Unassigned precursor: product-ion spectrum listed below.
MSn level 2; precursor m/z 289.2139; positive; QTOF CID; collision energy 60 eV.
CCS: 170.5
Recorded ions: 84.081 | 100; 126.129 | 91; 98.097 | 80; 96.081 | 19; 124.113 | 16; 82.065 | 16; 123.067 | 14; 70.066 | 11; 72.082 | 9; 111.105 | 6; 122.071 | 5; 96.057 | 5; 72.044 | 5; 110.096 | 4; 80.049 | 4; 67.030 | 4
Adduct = [M+H]+
Formula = C15H24N6
Smiles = CCCN1CCC(Nc2cc(CC)nc3ncnn23)CC1
Name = N-{5-ethyl-[1,2,4]triazolo[1,5-a]pyrimidin-7-yl}-1-propylpiperidin-4-amine
